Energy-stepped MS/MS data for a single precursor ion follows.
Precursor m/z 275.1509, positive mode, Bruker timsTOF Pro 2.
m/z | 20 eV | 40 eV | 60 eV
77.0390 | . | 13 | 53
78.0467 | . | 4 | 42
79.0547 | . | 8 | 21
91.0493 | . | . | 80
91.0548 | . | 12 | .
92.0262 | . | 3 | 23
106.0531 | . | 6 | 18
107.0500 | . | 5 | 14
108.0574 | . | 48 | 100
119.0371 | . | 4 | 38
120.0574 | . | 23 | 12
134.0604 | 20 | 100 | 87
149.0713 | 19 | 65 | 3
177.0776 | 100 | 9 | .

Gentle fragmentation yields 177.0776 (C8H9N4O+) as the main ion, while stronger fragmentation makes 108.0574 (C5H6N3+) the main ion.
{"adduct": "[M+H]+", "fragments": "177.0776 C8H9N4O+, 120.0574 C6H6N3+, 119.0371 C5H3N4+, 108.0574 C5H6N3+, 107.0500 C7H7O+, 92.0262 C4H2N3+, 91.0548 C7H7+, 79.0547 C6H7+", "formula": "C14H18N4O2", "smiles": "COc1cccc(-c2nnn(C3CCCCC3O)n2)c1", "name": "2-[5-(3-methoxyphenyl)-2H-1,2,3,4-tetrazol-2-yl]cyclohexan-1-ol"}
